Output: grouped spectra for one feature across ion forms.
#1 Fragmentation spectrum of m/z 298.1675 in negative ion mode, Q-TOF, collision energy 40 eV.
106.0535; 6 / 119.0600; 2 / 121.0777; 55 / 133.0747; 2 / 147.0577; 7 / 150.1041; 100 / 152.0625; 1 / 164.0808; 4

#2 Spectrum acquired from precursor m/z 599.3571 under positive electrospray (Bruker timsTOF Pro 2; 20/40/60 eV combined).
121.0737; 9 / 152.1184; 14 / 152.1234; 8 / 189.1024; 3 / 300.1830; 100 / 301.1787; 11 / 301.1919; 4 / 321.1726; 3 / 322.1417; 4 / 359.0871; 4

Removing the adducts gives 299.1748 from 298.1675 as [M-H]-; 299.1749 from 599.3571 as [2M+H]+.
Q: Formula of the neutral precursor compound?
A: C16H21N5O
Q: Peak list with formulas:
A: from the [2M+H]+ precursor, 300.1830 C16H22N5O+, 189.1024 C11H13N2O+, 152.1184 C8H14N3+
Q: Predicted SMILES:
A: O=C(C1CCc2cn[nH]c2C1)N1CCC(c2c[nH]cn2)CC1
